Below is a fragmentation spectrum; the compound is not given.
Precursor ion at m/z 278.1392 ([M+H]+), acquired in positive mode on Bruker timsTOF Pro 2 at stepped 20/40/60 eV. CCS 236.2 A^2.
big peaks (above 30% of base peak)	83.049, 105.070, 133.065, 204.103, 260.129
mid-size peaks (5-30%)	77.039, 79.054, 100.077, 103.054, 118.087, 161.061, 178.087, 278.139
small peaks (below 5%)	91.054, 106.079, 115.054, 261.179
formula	C15H19NO4
name	3-[(3,4-dihydro-2H-1-benzopyran-3-yl)formamido]-2-methylbutanoic acid
smiles	C1c2ccccc2OCC1C(=O)NC(C)C(C)C(=O)O
